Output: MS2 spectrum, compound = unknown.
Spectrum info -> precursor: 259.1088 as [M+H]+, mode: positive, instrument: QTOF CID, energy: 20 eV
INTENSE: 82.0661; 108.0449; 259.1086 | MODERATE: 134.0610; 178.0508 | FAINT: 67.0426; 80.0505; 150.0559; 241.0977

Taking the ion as [M+H]+, the neutral mass is 259.1088 - 1.0073 = 258.1015 Da.
Candidates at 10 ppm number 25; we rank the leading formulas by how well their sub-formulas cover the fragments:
C14H14N2O3 +4.2 ppm, 100%
C9H15ClN6O +7.5 ppm, 100%
C8H15N6O2P +8.2 ppm, 100%
Coverage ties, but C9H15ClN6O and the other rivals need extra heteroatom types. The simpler C14H14N2O3 is right (+4.2 ppm; RDBE 9).
Interpretation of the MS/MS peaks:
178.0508 C9H8NO3+, loss of C5H7N
134.0610 C8H8NO+, loss of C6H7NO2
108.0449 C6H6NO+, loss of C8H9NO2
82.0661 C5H8N+, loss of C9H7NO3
Final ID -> c1ccc(C(=O)Nc2ccc(C(=O)O)c(C)c2)n1C | C14H14N2O3
